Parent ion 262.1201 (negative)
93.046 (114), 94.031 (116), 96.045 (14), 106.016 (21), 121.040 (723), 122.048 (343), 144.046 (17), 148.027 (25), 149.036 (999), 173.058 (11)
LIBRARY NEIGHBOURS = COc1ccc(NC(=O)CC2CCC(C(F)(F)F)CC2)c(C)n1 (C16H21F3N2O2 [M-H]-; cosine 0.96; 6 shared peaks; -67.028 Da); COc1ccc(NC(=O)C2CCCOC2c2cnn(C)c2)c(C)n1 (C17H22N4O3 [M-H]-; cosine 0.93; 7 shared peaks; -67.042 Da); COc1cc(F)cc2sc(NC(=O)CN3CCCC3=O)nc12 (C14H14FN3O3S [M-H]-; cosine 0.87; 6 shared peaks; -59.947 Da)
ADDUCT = [M-H]-
FORMULA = C13H17N3O3
FRAGMENTS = 149.036 C7H5N2O2-; 122.048 C6H6N2O-; 121.040 C6H5N2O-; 94.031 C5H4NO-; 93.046 C5H5N2-
RDBE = 7
SMILES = c1cc(NC(=O)C2CCCC(=O)N2)c(C)nc1OC
INSTRUMENT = Bruker timsTOF Pro 2
COLLISION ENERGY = 60 eV
CCS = 163.8
